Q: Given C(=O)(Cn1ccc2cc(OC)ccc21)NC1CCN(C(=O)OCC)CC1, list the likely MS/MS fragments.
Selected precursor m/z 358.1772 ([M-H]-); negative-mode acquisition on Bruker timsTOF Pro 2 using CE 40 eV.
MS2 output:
intense (>30%):
144.0457 [C9H6NO-]
moderate (5-30%):
358.1734 146.0590 131.0371
faint (<5%):
146.0629 [C9H8NO-]
